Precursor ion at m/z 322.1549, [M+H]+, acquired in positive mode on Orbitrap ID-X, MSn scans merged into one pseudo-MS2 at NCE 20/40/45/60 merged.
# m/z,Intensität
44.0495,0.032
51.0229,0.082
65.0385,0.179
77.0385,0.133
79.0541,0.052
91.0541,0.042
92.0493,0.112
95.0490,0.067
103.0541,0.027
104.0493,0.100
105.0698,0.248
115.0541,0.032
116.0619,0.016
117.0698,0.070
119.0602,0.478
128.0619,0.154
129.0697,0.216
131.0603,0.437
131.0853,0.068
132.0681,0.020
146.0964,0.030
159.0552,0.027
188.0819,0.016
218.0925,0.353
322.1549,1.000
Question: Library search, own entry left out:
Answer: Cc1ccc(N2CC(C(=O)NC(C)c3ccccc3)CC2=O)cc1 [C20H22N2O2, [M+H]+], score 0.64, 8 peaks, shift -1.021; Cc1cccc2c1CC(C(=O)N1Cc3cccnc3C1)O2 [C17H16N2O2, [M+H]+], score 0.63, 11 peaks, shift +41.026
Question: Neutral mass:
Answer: 321.1477
Question: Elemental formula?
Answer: C19H19N3O2
Question: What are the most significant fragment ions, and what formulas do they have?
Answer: 218.0925 C11H12N3O2+; 131.0603 C8H7N2+; 119.0602 C7H7N2+
Question: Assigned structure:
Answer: N(CC1Cc2ccccc2CO1)C(=O)Cn1cnc2ccccc21
